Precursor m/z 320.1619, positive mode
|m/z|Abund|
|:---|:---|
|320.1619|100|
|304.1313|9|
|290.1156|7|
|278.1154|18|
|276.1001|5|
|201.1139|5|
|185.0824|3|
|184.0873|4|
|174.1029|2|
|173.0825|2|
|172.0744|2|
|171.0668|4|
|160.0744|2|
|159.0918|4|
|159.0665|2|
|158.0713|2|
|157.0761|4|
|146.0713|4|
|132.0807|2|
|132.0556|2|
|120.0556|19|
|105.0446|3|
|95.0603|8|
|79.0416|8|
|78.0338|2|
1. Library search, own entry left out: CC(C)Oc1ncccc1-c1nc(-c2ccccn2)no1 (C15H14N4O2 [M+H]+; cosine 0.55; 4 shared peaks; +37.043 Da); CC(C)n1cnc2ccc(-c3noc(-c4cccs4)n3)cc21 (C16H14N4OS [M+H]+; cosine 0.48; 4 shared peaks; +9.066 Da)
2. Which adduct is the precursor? [M+H]+
3. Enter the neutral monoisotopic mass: 319.1545
4. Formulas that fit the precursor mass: C17H17N7 (+0.3 ppm), C9H18F5N7 (+0.7 ppm), C14H18FN7O (-3.3 ppm); 15 CHNOPSFCl formulas within 5 ppm
5. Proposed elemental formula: C17H17N7
6. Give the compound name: Pik-iii
7. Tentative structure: Nc1ncc(-c2ccnc(Nc3ccncc3)n2)c(CC2CC2)n1
8. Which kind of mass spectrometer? Orbitrap ID-X, MSn scans merged into one pseudo-MS2
9. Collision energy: stepped or merged NCE 20/40/60
